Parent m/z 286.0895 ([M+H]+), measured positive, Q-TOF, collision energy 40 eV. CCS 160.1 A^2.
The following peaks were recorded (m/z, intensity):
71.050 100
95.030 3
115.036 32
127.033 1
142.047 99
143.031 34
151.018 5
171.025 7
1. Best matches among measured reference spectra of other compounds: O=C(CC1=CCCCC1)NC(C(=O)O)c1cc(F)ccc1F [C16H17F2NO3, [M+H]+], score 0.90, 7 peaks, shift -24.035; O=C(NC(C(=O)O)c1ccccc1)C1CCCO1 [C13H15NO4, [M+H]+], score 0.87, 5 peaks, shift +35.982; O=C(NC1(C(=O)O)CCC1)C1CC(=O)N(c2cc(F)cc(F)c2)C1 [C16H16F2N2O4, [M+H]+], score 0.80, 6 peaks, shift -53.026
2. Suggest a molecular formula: C13H13F2NO4
3. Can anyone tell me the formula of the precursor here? C13H14F2NO4+
4. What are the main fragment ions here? 171.025 C8H5F2O2+, 143.031 C7H5F2O+, 142.047 C7H6F2N+, 115.036 C6H5F2+, 71.050 C4H7O+
5. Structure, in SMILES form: O=C(NC(C(=O)O)c1cc(F)ccc1F)C1CCCO1
